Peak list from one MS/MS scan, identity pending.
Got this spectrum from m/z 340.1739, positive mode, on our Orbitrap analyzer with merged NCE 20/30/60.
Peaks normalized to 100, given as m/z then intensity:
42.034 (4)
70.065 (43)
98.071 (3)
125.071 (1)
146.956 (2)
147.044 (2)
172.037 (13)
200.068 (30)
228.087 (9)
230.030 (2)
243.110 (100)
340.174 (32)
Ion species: [M+H]+. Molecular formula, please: C16H20F3N5. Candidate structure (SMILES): Cc1nnc(CN2CCN(c3cccc(C(F)(F)F)c3)CC2)n1C.
